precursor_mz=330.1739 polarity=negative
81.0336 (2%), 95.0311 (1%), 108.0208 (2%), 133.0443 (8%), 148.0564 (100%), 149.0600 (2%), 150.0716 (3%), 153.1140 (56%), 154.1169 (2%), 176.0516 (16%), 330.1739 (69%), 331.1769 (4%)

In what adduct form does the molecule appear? [M-H]-. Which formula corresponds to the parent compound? C17H22FN5O. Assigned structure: CN(C)CCn1cc(NC(=O)NC2CCc3cc(F)ccc32)cn1. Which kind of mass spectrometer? Bruker timsTOF Pro 2. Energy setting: 20 eV. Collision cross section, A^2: 191.0.
